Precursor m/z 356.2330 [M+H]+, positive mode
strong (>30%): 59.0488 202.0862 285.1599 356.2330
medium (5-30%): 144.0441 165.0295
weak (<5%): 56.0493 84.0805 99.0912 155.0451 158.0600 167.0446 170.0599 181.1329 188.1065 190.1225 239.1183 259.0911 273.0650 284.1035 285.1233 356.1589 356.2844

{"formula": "C21H29N3O2", "precursor_ion": "C21H30N3O2+", "fragments": "285.1599 C17H21N2O2+, 202.0862 C12H12NO2+, 170.0599 C11H8NO+, 144.0441 C9H6NO+, 59.0488 C3H7O+", "groups": "amide, methoxy, tertiary amine, benzene ring, indole, pyrrolidine", "smiles": "COCCn1cc(C(=O)N2CCCC2CN2CCCC2)c2ccccc21", "instrument": "Orbitrap ID-X", "collision_energy": "NCE 20/30/60 merged"}
